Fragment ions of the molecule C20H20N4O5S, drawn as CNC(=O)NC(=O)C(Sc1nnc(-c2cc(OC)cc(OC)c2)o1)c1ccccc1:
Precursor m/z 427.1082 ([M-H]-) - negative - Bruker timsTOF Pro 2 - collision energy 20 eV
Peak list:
180.067  6, 187.052  57, 205.062  45, 220.072  2, 221.041  21, 237.034  15, 370.088  100, 427.109  4
CCS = 202.7
